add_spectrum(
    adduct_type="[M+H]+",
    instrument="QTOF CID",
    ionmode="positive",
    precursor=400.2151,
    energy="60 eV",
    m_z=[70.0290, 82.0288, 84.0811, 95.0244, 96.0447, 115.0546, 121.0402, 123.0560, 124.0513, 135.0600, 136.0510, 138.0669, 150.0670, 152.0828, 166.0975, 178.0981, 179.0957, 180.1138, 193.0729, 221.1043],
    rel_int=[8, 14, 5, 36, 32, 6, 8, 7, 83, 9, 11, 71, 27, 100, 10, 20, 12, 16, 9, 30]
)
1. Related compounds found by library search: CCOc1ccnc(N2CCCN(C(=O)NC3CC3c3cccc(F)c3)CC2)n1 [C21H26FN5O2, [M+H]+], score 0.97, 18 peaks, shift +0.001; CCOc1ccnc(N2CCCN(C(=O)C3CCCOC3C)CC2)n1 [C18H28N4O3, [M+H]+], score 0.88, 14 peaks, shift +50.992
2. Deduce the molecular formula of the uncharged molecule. C21H26FN5O2
3. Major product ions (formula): 221.1043 C10H13N4O2+; 96.0447 C5H6NO+; 95.0244 C4H3N2O+
4. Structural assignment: c1(F)ccc(C2CC2NC(=O)N2CCCN(c3nccc(OCC)n3)CC2)cc1
